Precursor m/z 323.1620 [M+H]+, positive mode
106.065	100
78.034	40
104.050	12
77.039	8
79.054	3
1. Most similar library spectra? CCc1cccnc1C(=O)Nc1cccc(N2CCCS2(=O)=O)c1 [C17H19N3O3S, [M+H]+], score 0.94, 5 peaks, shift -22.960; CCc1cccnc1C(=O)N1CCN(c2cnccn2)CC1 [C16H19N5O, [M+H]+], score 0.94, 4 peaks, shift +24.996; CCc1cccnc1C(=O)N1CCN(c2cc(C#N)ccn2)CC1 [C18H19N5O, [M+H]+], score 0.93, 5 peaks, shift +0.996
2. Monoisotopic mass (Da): 322.1542
3. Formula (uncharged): C17H18N6O
4. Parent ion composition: C17H19N6O+
5. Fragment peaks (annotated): 106.065 C7H8N+; 104.050 C7H6N+; 78.034 C5H4N+; 77.039 C6H5+
6. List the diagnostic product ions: 77.039 = phenyl
7. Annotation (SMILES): CC(NC(=O)C(C)n1nnc(-c2ccccc2)n1)c1ccccn1
8. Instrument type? Bruker timsTOF Pro 2
9. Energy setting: 60 eV
10. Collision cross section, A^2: 180.2
